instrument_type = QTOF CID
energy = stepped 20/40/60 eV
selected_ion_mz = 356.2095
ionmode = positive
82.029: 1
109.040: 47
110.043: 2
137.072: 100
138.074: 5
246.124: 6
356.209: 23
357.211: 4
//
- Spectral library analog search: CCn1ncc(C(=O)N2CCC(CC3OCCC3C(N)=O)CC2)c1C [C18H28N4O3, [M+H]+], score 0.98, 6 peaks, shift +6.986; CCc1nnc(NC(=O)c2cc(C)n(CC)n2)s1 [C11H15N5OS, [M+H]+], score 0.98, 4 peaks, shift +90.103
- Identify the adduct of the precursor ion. [M+H]+
- Uncharged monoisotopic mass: 355.2008
- What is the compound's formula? C19H25N5O2
- Any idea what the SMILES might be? CCn1ncc(C(=O)N2CC3CCCC3(c3nnc(C4CC4)o3)C2)c1C
